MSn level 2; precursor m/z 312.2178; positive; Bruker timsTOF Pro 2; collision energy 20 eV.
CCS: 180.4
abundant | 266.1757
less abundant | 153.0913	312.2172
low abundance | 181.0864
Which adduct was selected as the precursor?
[M+H]+
Formula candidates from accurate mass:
C17H29NO4 (+2.8 ppm), C12H30ClN5O2 (+5.5 ppm), C18H30FNS (+7.1 ppm), C10H26FN7O3 (+7.7 ppm); 12 CHNOPSFCl formulas within 10 ppm
Formula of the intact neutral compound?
C17H29NO4
Give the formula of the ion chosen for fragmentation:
C17H30NO4+
Identify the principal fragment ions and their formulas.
266.1757 C15H24NO3+, 181.0864 C10H13O3+, 153.0913 C9H13O2+
Compound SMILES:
CCCC(CNC(=O)C12CCC(C(=O)O)(CC1)CC2)OCC
